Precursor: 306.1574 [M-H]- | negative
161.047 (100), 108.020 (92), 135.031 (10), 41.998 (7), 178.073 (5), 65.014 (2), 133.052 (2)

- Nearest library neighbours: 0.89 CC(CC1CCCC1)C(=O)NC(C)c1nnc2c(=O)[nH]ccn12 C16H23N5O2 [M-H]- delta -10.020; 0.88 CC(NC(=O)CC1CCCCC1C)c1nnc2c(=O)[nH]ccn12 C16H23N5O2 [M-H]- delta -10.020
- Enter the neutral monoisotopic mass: 307.1644
- Possible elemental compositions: C14H21N5O3 (+0.8 ppm), C11H22FN5O4 (-2.9 ppm), C9H22ClN9O (+3.6 ppm); 6 CHNOPSFCl formulas within 5 ppm
- Identify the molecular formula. C14H21N5O3
- Deduce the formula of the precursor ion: C14H20N5O3-
- Identify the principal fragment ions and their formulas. 178.073 C7H8N5O-, 161.047 C7H5N4O-, 135.031 C5H3N4O-, 41.998 CNO-
- Output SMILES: c1cn2c(C(C)NC(=O)OC(C)CC(C)C)nnc2c(=O)[nH]1
- Instrument: Orbitrap ID-X
- Collision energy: NCE 60%
